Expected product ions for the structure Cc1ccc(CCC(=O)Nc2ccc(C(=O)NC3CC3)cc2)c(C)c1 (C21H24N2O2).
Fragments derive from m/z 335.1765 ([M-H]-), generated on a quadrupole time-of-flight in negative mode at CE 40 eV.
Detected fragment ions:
strong (>30%): 92.051 [C6H6N-] 175.088 [C10H11N2O-] 215.082 [C12H11N2O2-] 251.132 [C17H17NO-]
medium (5-30%): 147.056 [C8H7N2O-] 335.178 [C21H23N2O2-]
weak (<5%): 117.046 [C7H5N2-] 118.029 [C7H4NO-] 132.045 [C8H6NO-] 134.048 [C7H6N2O-] 157.066 [C11H9O-] 159.081 [C11H11O-] 207.118 290.155
Collision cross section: 199.9
